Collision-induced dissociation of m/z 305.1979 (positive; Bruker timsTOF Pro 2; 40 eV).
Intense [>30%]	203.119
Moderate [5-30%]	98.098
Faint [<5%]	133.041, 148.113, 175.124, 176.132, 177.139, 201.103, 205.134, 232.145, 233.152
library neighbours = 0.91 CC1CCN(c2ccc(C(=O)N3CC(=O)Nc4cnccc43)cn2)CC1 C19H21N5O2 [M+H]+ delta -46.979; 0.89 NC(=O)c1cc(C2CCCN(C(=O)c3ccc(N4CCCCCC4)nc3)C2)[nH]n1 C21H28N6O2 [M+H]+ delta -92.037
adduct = [M+H]+
candidate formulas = C16H24N4O2 (+2.3 ppm), C14H29N2O3P (-3.1 ppm), C16H32OS2 (+3.8 ppm); 12 CHNOPSFCl formulas within 10 ppm
formula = C16H24N4O2
fragments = 203.119 C12H15N2O+, 98.098 C6H12N+
rdbe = 7
name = 2-{N-ethyl-1-[6-(4-methylpiperidin-1-yl)pyridin-3-yl]formamido}acetamide
smiles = CCN(CC(N)=O)C(=O)c1ccc(N2CCC(C)CC2)nc1
